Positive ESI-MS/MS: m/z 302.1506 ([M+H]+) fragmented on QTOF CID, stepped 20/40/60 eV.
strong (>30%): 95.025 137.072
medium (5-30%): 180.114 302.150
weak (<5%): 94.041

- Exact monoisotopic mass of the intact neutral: 301.1426
- Precursor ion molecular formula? C16H20N3O3+
- Fragment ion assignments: 180.114 C9H14N3O+, 137.072 C7H9N2O+, 95.025 C4H3N2O+
- Which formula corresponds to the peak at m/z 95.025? C4H3N2O+
- Neutral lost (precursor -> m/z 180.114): C7H6O2
- Suggest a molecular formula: C16H19N3O3
- From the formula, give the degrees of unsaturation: 9
- Predicted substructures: amide, phenol, benzene ring, pyrazole
- Identify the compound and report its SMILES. CC(C)n1cc(C(=O)N2CCOc3cc(O)ccc3C2)cn1
